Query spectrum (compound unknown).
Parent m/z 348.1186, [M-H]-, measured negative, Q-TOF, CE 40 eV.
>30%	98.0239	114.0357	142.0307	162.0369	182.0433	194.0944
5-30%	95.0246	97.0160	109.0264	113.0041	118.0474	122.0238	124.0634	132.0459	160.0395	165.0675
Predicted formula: C14H18F3N3O4. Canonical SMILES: FC(F)(F)C1CN(C(=O)CCc2nc(C(C)C)no2)CC1C(=O)O. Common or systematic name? (3S,4S)-1-{3-[3-(propan-2-yl)-1,2,4-oxadiazol-5-yl]propanoyl}-4-(trifluoromethyl)pyrrolidine-3-carboxylic acid.
